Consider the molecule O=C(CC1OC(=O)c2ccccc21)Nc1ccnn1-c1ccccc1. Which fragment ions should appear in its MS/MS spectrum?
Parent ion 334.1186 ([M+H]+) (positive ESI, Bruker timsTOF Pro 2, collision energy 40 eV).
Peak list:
(106.0660,13),(116.0502,6),(119.0610,17),(133.0290,43),(133.0769,16),
(143.0614,10),(159.0561,5),(160.0877,69),(186.0668,100),(274.0984,11),
(298.0980,5)
CCS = 174.0
